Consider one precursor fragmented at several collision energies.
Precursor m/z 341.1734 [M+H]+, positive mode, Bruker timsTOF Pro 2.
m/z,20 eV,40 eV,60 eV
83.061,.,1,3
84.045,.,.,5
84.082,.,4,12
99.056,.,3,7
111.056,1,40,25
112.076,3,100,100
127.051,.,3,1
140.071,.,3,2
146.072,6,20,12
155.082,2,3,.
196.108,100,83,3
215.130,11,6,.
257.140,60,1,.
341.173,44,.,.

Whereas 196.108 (C9H14N3O2+) is the most intense fragment under gentle conditions, 112.076 (C6H10NO+) prevails under harsh ones.
formula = C17H20N6O2
smiles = Cc1nnc(C2CN(Cc3nncn3-c3ccccc3)CC(C)O2)o1
